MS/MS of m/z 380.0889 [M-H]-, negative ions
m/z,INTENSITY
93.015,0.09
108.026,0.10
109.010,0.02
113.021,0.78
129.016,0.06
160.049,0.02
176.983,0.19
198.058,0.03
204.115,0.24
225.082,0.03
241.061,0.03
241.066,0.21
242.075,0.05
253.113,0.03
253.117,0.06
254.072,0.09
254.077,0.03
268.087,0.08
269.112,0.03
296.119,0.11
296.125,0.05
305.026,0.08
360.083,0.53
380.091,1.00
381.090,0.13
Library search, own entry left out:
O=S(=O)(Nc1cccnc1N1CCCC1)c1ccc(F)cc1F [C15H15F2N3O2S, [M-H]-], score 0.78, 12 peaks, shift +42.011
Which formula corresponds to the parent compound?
C17H17F2N3O3S
Which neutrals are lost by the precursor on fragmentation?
FH (hydrogen fluoride) to 360.083
SMILES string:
NC(=O)c1ccc(N2CCCC2)c(NS(=O)(=O)c2ccc(F)cc2F)c1
Instrument:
Bruker timsTOF Pro 2
Which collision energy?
40 eV
CCS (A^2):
182.4
